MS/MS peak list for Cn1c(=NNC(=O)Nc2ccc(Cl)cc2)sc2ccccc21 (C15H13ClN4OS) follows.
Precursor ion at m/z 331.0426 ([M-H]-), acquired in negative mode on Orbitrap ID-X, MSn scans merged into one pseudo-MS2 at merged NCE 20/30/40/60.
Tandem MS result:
57.976|30,65.014|3,115.030|4,123.015|15,126.011|100,134.007|30,138.038|14,151.007|30,163.020|22,178.044|8,331.042|13
